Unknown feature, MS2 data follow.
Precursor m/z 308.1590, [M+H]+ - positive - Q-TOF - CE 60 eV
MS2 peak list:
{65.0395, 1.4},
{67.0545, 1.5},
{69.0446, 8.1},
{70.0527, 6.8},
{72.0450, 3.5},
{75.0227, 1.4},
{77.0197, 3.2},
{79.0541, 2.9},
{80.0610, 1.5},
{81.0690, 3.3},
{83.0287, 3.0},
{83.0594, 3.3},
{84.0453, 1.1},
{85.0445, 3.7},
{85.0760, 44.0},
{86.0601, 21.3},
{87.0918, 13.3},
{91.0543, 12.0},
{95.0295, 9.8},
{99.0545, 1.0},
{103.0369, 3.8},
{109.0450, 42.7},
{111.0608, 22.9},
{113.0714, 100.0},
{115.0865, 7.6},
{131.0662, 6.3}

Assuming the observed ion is [M+H]+, M is 308.1590 - 1.0073 = 307.1517 Da.
20 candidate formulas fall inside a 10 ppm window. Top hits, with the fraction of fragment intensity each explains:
C13H20F3N3O2 +3.1 ppm, 100%
C13H23F2N3OS -4.1 ppm, 100%
C11H25N5OS2 +5.4 ppm, 81%
C16H19F2N3O +6.9 ppm, 100%
C12H22FN3O5 -8.5 ppm, 77%
Coverage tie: C13H20F3N3O2 and C16H19F2N3O. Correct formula C13H20F3N3O2, mass error +3.1 ppm, RDBE 4.
Major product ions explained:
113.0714 C5H9N2O+, loss of C8H12F3NO
111.0608 C7H8F+, loss of C6H13F2N3O2
109.0450 C7H6F+, loss of C6H15F2N3O2
86.0601 C4H8NO+, loss of C9H13F3N2O
85.0760 C4H9N2+, loss of C9H12F3NO2
For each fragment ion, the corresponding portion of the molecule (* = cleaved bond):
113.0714 *N1CCN(C)C(=O)C1
Our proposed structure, CN1CCN(C(=O)NC(C2CCCC2)C(F)(F)F)CC1=O, matches the formula C13H20F3N3O2.
